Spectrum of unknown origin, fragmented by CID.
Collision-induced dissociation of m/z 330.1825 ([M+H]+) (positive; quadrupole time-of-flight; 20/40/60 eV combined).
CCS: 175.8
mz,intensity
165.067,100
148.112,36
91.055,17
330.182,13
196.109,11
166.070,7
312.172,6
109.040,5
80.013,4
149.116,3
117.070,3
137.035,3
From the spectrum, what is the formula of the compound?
C18H23N3O3
Resolved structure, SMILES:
Cc1c(C(=O)N(C)C(CO)Cc2ccccc2)nn2c1OCCC2
